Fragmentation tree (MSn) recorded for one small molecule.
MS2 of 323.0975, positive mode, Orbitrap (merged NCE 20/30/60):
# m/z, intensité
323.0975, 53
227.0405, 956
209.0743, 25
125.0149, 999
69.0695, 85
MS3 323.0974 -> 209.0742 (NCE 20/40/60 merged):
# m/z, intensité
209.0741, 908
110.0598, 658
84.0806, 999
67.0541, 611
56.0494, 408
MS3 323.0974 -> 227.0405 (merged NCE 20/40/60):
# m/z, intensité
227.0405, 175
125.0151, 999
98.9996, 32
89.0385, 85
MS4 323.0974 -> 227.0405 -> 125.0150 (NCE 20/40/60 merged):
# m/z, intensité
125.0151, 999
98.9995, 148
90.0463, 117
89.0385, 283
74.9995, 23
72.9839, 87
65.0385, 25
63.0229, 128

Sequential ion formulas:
C16H20ClN2OS+ -(C6H7Cl)-> C10H13N2OS+
C16H20ClN2OS+ -(C6H8O)-> C10H12ClN2S+ -(C3H6N2S)-> C7H6Cl+
adduct	[M+H]+
formula	C16H19ClN2OS
smiles	O=C(C1CCCC1)N1CCN=C1SCc1ccc(Cl)cc1
